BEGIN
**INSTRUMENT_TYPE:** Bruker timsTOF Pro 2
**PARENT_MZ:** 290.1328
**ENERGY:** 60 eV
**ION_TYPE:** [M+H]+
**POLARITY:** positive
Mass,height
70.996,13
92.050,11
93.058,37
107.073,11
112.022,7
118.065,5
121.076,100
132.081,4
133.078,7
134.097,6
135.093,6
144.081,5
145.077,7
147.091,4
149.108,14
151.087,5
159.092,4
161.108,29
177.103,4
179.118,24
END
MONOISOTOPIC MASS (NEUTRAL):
289.1249
Precursor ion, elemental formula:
C15H20N3OS+
Annotate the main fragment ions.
179.118 C10H15N2O+; 161.108 C10H13N2+; 149.108 C9H13N2+; 121.076 C7H9N2+; 93.058 C6H7N+
The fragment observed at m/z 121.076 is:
C7H9N2+
Which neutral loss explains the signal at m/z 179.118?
C5H5NS
Empirical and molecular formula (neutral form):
C15H19N3OS
Determine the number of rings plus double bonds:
8
What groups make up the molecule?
aniline nitrogen, pyridine, pyrrolidine, thiazole
Report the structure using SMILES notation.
Cc1cc(N2CCC(OCc3csc(C)n3)C2)ccn1
